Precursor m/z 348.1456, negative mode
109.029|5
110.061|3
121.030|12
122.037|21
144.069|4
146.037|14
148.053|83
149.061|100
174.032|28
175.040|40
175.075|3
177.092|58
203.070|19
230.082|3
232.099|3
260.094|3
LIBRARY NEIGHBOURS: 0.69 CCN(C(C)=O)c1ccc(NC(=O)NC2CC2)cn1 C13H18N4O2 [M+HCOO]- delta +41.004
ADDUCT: [M-H]-
FORMULA: C18H23NO6
SMILES: CCOc1cccc2c1OCC(C(=O)N1CCOC(CC(=O)O)C1)C2
INSTRUMENT: Bruker timsTOF Pro 2
COLLISION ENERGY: 40 eV
CCS: 186.6
